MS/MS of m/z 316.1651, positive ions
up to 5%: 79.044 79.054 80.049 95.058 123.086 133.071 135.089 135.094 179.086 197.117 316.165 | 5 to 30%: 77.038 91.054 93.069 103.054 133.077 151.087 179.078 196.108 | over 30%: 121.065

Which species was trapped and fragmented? [M+H]+. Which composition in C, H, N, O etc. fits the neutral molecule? C17H21N3O3. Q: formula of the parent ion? C17H22N3O3+. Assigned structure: Cn1cc(C(=O)NC2CCCc3occc32)c(C2CCOC2)n1. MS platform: Bruker timsTOF Pro 2. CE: 20/40/60 eV combined. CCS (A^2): 176.0.
